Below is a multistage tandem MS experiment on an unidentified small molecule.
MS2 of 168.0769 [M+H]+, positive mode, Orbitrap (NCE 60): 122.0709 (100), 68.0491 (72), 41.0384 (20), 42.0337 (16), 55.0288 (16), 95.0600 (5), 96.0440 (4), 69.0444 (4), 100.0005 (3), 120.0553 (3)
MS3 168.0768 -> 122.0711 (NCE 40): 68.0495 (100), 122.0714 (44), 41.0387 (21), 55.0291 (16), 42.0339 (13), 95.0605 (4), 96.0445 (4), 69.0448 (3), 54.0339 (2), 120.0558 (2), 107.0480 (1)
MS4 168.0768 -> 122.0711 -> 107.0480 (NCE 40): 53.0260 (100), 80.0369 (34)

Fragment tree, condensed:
C7H10N3O2+ -(CH2O2)-> C6H8N3+ -(CH3)-> C5H5N3+
What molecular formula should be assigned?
C7H9N3O2
Structure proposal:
OC(=O)C1CCCn2ncnc21
